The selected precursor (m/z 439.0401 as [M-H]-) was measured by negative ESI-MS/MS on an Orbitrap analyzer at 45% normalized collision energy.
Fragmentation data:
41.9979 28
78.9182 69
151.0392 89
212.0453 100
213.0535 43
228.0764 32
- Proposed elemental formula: C20H17BrN4O3
- 2D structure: COc1ccc(C(=O)Nc2nccnc2C(=O)NCc2ccc(Br)cc2)cc1
- Putative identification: N-[(4-BROMOPHENYL)METHYL]-3-(4-METHOXYBENZAMIDO)PYRAZINE-2-CARBOXAMIDE
